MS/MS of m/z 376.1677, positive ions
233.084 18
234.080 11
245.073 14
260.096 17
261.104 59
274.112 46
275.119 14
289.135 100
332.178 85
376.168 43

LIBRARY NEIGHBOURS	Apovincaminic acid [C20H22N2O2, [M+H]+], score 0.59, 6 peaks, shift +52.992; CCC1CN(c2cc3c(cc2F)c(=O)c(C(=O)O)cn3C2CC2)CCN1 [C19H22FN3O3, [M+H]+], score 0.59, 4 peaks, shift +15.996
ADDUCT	[M+H]+
NEUTRAL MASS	375.1594
FORMULA	C19H22FN3O4
PRECURSOR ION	C19H23FN3O4+
NEUTRAL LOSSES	CO2 (carbon dioxide) to 332.178
CLASS	Organoheterocyclic compounds > Quinolines and derivatives > Quinoline carboxylic acids
SMILES	c1(F)cc2c(=O)c(C(=O)O)cn(C3CC3)c2c(OC)c1N1CCNC(C)C1
NAME	Gatifloxacin
INSTRUMENT	Orbitrap ID-X
COLLISION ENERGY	NCE 30%
